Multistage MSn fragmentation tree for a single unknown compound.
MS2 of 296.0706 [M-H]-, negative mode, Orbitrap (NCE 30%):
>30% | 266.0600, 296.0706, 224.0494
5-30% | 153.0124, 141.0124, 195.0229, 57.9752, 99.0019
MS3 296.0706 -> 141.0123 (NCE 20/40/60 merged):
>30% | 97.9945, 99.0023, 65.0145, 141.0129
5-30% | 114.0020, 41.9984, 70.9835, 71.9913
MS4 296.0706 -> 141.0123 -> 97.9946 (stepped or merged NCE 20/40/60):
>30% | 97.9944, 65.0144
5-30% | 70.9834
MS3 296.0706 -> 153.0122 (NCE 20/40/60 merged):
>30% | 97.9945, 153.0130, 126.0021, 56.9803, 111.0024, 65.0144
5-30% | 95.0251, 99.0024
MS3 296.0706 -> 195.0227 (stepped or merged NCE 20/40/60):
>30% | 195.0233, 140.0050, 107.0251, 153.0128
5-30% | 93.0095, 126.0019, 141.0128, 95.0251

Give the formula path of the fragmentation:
C12H14N3O4S- -(C7H9NO3)-> C5H5N2OS- -(C2H3O)-> C3H2N2S-
C12H14N3O4S- -(C6H9NO3)-> C6H5N2OS-
C12H14N3O4S- -(C4H7NO2)-> C8H7N2O2S-
1. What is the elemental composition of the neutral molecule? C12H15N3O4S
2. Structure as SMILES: CC(=O)N1CC(C(=O)Nc2ncc(C3(O)COC3)s2)C1
